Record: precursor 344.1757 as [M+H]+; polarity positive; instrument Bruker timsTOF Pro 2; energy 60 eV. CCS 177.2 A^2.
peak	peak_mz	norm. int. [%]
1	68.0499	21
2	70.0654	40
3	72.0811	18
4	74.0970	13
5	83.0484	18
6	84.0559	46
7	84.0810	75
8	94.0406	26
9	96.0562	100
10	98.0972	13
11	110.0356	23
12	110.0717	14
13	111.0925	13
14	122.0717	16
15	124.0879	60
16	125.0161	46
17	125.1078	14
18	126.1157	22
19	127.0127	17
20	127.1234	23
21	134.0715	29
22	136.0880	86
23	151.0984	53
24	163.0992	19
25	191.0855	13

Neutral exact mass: 343.1678. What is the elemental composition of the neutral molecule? C14H25N5O3S. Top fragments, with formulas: 151.0984 C7H11N4+; 136.0880 C7H10N3+; 124.0879 C6H10N3+; 96.0562 C4H6N3+; 84.0810 C5H10N+. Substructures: lactam; sulfonamide; pyrazole. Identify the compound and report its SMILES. CCN(CC)S(=O)(=O)NC1CCCN(c2ccnn2CC)C1=O.
